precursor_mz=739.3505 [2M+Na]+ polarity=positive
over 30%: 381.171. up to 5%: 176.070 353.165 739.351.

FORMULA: C19H23FN4O2
INSTRUMENT: Bruker timsTOF Pro 2
COLLISION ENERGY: 20/40/60 eV combined
CCS: 274.9
